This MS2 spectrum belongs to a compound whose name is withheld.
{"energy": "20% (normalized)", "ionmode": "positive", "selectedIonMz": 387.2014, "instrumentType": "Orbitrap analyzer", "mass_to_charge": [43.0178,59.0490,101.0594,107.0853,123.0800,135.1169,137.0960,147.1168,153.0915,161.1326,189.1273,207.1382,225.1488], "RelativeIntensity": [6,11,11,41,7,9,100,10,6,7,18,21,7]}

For [M+H]+ the neutral molecule weighs 387.2014 - 1.0073 = 386.1941.
We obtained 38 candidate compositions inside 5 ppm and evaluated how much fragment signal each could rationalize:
C19H30O8 +0.1 ppm, 100%
C14H27N8O3P -0.6 ppm, 100%
C13H23FN10O3 +0.7 ppm, 100%
C20H34O3S2 -2.1 ppm, 100%
C20H26N4O4 -3.3 ppm, 100%
Tie-break: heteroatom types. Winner C19H30O8 (+0.1 ppm, RDBE 5); runner-up C20H34O3S2 needs more element kinds.
Diagnostic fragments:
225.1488 C13H21O3+, loss of an anhydrohexose (C6H10O5)
207.1382 C13H19O2+, loss of a hexose (C6H12O6)
189.1273 C13H17O+, loss of C6H14O7
147.1168 C11H15+, loss of C8H16O8
137.0960 C9H13O+, loss of C10H18O7
135.1169 C10H15+, loss of C9H16O8
107.0853 C8H11+, loss of C11H20O8
101.0594 C5H9O2+, loss of C14H22O6
59.0490 C3H7O+, loss of C16H24O7
This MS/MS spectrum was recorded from C1(CO)OC(OC(C=CC2C(C)=CC(=O)CC2(C)C)CO)C(O)C(O)C1O, which has the formula C19H30O8.
Which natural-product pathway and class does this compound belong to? Terpenoids; Apocarotenoids
It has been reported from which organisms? Opuntia ficus-indica
